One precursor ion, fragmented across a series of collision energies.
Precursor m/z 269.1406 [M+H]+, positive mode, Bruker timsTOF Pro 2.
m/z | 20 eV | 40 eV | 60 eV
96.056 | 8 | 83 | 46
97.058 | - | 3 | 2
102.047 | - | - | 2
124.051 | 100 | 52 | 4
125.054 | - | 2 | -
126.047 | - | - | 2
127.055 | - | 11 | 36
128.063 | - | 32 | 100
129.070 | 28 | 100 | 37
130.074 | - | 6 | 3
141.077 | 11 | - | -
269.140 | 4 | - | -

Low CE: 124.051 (C5H6N3O+) most intense. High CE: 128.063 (C10H8+) most intense.
Assign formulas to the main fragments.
141.077 C5H9N4O+; 129.070 C10H9+; 128.063 C10H8+; 127.055 C10H7+; 124.051 C5H6N3O+; 96.056 C4H6N3+
Neutral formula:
C15H16N4O
Assigned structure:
O=C(CCc1nnc[nH]1)N1C2CCC1c1ccccc12
